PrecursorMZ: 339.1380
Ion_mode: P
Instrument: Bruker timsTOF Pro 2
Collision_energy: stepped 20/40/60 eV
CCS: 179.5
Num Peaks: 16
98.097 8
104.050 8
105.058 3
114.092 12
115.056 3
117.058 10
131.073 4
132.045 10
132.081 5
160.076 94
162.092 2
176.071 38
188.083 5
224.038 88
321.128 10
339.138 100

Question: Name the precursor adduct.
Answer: [M+H]+
Question: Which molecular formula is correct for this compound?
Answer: C16H22N2O4S
Question: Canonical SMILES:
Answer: CC1CN(S(=O)(=O)c2ccc(N3CCCC3=O)cc2)CC1CO
